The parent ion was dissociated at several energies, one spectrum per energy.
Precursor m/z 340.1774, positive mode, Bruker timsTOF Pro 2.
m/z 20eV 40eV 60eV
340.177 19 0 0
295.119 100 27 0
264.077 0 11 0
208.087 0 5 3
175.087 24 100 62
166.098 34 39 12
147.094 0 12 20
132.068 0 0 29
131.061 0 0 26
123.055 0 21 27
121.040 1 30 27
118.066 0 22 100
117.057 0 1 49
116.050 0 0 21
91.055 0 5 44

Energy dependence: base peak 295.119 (C16H15N4O2+) at low CE -> 118.066 (C8H8N+) at high CE.
- What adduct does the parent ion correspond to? [M+H]+
- What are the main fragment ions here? 295.119 C16H15N4O2+; 264.077 C15H10N3O2+; 175.087 C10H11N2O+; 166.098 C8H12N3O+; 147.094 C9H11N2+; 132.068 C8H8N2+; 131.061 C8H7N2+; 123.055 C6H7N2O+
- From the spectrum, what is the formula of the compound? C18H21N5O2
- SMILES: CN(C)C(=O)c1ccc(NC2CC(=O)N(C)C2c2cccnc2)nc1
